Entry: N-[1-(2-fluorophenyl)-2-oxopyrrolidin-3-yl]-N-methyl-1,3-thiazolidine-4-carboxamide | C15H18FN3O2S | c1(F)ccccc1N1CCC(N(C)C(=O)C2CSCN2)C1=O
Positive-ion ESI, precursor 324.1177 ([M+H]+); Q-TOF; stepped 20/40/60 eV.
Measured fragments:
77.039;5
88.022;17 = C3H6NS+
122.041;6 = C7H5FN+
124.056;54 = C7H7FN+
181.114;5 = C10H14FN2+
191.099;3 = C11H12FN2+
209.109;100 = C11H14FN2O+
221.109;6 = C12H14FN2O+
324.118;4 = C15H19FN3O2S+
CCS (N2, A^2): 170.8
